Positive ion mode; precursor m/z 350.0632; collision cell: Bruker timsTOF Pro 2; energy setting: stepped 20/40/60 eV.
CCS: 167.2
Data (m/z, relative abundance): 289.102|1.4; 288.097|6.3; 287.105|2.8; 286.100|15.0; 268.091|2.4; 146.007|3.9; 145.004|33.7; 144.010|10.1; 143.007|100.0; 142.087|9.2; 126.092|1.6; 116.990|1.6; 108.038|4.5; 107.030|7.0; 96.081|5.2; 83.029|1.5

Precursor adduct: [M+H]+
Mass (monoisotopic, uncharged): 349.0551
Give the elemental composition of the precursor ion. C14H18ClFNO4S+
Annotate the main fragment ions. 143.007 C7H5ClF+; 142.087 C7H12NO2+; 108.038 C7H5F+; 107.030 C7H4F+; 96.081 C6H10N+
Annotation, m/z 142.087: C7H12NO2+
Determine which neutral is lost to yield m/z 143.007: C7H13NO4S
MolecularFormula: C14H17ClFNO4S
What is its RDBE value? 6
What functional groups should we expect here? carboxylic acid; sulfonamide; benzene ring; piperidine; aryl fluoride; aryl chloride
Can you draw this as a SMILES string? CC1CN(S(=O)(=O)Cc2c(F)cccc2Cl)CCC1C(=O)O
